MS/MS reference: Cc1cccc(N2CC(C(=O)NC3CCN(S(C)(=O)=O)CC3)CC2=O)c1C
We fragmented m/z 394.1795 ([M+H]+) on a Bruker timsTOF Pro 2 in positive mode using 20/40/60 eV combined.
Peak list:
394.1805	0.54
261.0908	0.05
188.1075	0.04
162.0587	0.04
134.0970	1.00
105.0703	0.07
84.0808	0.03
